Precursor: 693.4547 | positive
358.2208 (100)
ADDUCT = [2M+Na]+
FORMULA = C17H29N5O2
FRAGMENTS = 358.2208 C17H29N5NaO2+
INSTRUMENT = Bruker timsTOF Pro 2
COLLISION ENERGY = 20/40/60 eV combined
CCS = 262.8
